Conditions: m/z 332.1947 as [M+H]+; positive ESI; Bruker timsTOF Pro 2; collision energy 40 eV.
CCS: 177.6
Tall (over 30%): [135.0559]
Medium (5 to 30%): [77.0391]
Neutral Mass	331.1871
Precursor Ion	C16H25F3N3O+
Fragments	135.0559 C7H7N2O+
Formula	C16H24F3N3O
Rdbe	5
Groups	amide; pyrazole; trifluoromethyl
Name	1-tert-butyl-5-cyclopropyl-N-propyl-N-(2,2,2-trifluoroethyl)-1H-pyrazole-3-carboxamide
Smiles	CCCN(CC(F)(F)F)C(=O)c1cc(C2CC2)n(C(C)(C)C)n1
